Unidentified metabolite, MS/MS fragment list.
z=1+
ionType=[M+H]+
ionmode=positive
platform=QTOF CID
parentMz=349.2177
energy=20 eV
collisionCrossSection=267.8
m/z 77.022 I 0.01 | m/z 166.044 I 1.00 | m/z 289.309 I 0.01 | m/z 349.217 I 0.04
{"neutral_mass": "348.2096", "fragments": "166.044 C7H8N3S+", "formula": "C17H28N6S", "smiles": "Cc1nn2c(CNC3CCC(N4CCNCC4)CC3)c(C)nc2s1"}
